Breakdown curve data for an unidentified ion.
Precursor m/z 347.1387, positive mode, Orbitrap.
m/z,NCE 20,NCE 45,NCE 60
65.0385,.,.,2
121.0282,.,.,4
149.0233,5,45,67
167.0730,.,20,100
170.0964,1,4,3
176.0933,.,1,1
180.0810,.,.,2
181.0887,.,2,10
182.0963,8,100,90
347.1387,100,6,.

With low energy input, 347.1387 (C21H19N2O3+) is the prominent product ion; with high energy input, 167.0730 (C12H9N+) is.
adduct	[M+H]+
fragments	182.0963 C13H12N+; 167.0730 C12H9N+; 149.0233 C8H5O3+
formula	C21H18N2O3
name	N-{[2-(3-METHYLPHENYL)PYRIDIN-3-YL]METHYL}-2H-1,3-BENZODIOXOLE-5-CARBOXAMIDE
smiles	Cc1cccc(-c2ncccc2CNC(=O)c2ccc3c(c2)OCO3)c1
